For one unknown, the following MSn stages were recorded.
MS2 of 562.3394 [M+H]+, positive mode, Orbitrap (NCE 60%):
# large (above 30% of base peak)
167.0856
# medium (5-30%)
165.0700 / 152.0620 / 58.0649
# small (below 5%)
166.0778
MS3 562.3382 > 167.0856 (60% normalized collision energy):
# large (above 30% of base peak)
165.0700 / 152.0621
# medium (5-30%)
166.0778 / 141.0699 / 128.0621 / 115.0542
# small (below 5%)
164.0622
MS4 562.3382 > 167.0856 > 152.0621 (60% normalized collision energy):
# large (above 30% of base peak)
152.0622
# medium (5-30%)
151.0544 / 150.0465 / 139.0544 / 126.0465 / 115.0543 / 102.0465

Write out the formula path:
C32H44N5O4+ -(C19H33N5O4)-> C13H11+ -(CH3)-> C12H8+
- Give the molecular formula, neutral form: C32H43N5O4
- SMILES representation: c1ccc(C(NC(=O)C2CCC3CCN(C(=O)CC(C)C)CC(NC(=O)C(C)NC)C(=O)N32)c2ccccc2)cc1
